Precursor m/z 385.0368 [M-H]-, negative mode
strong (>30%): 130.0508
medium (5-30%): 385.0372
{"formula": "C16H16Cl2N2O5", "rdbe": "9", "groups": "carboxylic acid, amide, lactam, benzene ring, morpholine, aryl chloride", "name": "4-[1-(2,5-dichlorophenyl)-2-oxopyrrolidine-3-carbonyl]morpholine-2-carboxylic acid", "smiles": "O=C(O)C1CN(C(=O)C2CCN(c3cc(Cl)ccc3Cl)C2=O)CCO1", "instrument": "Bruker timsTOF Pro 2", "collision_energy": "stepped 20/40/60 eV", "ccs": "190.7"}
